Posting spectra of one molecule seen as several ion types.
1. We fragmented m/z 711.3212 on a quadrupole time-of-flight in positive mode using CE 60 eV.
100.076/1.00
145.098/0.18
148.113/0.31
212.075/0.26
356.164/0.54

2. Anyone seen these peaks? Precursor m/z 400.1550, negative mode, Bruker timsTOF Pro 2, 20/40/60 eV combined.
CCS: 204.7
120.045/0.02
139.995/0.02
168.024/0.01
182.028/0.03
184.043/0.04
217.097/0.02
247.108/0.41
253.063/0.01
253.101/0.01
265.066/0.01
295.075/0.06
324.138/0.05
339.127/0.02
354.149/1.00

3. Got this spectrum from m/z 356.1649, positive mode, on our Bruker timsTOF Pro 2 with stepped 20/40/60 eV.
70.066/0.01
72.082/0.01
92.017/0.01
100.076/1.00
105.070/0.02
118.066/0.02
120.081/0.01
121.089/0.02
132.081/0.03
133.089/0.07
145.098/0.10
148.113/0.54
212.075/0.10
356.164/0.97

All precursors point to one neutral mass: 355.1570 from 711.3212 as [2M+H]+; 355.1568 from 400.1550 as [M+HCOO]-; 355.1576 from 356.1649 as [M+H]+.
Formula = C16H25N3O4S
Fragments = from the [2M+H]+ precursor, 212.075 C10H14NO2S+; 145.098 C6H13N2O2+; 100.076 C5H10NO+
Smiles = CC(NC(=O)CN1CCOCC1)c1ccc(S(=O)(=O)N(C)C)cc1
